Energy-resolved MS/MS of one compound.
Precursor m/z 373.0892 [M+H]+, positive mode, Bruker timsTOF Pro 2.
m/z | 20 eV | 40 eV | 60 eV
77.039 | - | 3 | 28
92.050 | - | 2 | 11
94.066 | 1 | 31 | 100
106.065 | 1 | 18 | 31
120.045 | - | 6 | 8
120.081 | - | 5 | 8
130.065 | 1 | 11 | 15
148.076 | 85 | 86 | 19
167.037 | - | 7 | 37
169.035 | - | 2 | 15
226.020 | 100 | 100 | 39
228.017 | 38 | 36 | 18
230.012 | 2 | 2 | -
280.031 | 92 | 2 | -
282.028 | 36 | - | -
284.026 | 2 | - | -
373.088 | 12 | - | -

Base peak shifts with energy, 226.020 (C9H9ClN3S+) first, then 94.066 (C6H8N+) at the top of the ramp.
Which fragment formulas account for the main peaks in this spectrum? 280.031 C12H11ClN3OS+; 226.020 C9H9ClN3S+; 148.076 C9H10NO+; 130.065 C9H8N+; 106.065 C7H8N+; 94.066 C6H8N+; 92.050 C6H6N+; 77.039 C6H5+. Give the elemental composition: C18H17ClN4OS. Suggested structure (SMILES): S(CCC(=O)Nc1ccccc1)c1nncn1-c1ccc(C)c(Cl)c1. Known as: 3-{[4-(3-chloro-4-methylphenyl)-4H-1,2,4-triazol-3-yl]sulfanyl}-N-phenylpropanamide.
